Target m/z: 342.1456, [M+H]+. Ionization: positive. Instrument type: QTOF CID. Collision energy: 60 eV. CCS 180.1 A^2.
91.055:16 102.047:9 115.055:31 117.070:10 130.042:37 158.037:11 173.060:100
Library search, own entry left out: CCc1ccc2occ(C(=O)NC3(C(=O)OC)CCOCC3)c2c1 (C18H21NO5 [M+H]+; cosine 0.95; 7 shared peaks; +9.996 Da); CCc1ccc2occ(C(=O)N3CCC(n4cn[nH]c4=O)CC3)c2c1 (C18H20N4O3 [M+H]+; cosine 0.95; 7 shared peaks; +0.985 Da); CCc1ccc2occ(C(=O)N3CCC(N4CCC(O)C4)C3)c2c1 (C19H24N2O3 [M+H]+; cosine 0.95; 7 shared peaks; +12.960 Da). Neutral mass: 341.1376. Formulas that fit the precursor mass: C12H25Cl2N5O2 (-0.6 ppm), C18H19N3O4 (+2.2 ppm), C18H19F4NO (-5.7 ppm), C12H28N3O2PS2 (+6.6 ppm); 55 CHNOPSFCl formulas within 10 ppm. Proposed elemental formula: C18H19N3O4. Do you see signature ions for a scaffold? 91.055 = benzyl/tropylium. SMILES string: CCc1ccc2occ(C(=O)N3CCOCC3c3noc(C)n3)c2c1.
